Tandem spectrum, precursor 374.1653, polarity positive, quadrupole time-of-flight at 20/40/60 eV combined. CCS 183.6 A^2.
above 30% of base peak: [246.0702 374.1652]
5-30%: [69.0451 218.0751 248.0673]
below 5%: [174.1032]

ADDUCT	[M+H]+
FORMULA	C18H23N5O2S
SMILES	CC(=O)N1CCN(C(=O)CSc2nnc(C)n2-c2ccc(C)cc2)CC1
NAME	1-(4-acetylpiperazin-1-yl)-2-{[5-methyl-4-(4-methylphenyl)-4H-1,2,4-triazol-3-yl]sulfanyl}ethan-1-one
